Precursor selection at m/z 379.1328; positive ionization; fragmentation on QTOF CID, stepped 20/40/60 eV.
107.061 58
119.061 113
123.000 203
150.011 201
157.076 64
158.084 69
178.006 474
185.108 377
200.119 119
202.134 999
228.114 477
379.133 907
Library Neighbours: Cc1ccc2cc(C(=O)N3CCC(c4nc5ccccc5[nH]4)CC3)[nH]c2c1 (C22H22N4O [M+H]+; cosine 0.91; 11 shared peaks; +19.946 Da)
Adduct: [M+H]+
Neutral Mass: 378.1247
Formula: C21H19ClN4O
Groups: amide, benzene ring, indole, piperidine, imidazole, aryl chloride
Smiles: c1ccc2[nH]c(C3CCN(C(=O)c4cc5cc(Cl)ccc5[nH]4)CC3)nc2c1
